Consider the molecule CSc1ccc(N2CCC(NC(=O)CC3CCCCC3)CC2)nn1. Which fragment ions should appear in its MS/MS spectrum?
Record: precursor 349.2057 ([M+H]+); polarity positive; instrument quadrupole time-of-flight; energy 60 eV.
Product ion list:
mass	76.022	79.029	82.065	97.102	108.057	125.018	127.033	132.056	133.063	139.020	146.072	154.044	160.088	165.036	166.044	180.059	193.068	208.090	225.117
rel. int.	5	9	6	5	4	48	6	12	8	11	4	100	8	5	4	15	7	16	5
label	-	C4H3N2+	C5H8N+	C7H13+	C5H6N3+	C5H5N2S+	C5H7N2S+	C7H6N3+	C9H9O+	-	C8H8N3+	C6H8N3S+	C9H10N3+	-	C7H8N3S+	C8H10N3S+	-	C10H14N3S+	C10H17N4S+
